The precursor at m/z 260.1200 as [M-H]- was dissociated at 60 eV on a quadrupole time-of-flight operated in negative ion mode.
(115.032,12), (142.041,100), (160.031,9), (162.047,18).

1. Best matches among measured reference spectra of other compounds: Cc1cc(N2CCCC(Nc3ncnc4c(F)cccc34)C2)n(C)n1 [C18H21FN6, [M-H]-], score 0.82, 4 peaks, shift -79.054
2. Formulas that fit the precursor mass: C14H16FN3O (-1.8 ppm), C6H18ClF2N7 (-2.9 ppm), C9H16F5N3 (+3.2 ppm), C9H19N5O2S (+5.1 ppm), C12H21FNO2P (-8.1 ppm); 11 CHNOPSFCl formulas within 10 ppm
3. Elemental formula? C14H16FN3O
4. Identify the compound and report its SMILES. Fc1cccc2c(NCC3CCOCC3)ncnc12
